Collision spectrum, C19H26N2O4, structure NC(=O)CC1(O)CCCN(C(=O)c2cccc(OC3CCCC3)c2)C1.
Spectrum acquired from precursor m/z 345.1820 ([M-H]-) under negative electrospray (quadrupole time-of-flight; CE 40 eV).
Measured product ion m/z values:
moz=92.0239; intensity=4 | moz=92.0295; intensity=6 | moz=135.0437; intensity=6 | moz=136.0402; intensity=4 | moz=145.0322; intensity=6 | moz=146.0230; intensity=4 | moz=147.0351; intensity=8 | moz=161.0463; intensity=6 | moz=161.0977; intensity=10 | moz=199.0667; intensity=8 | moz=203.1045; intensity=3 | moz=216.0655; intensity=57 | moz=217.0774; intensity=18 | moz=218.0829; intensity=77 | moz=286.1451; intensity=100 | moz=287.1441; intensity=4
CCS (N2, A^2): 183.3
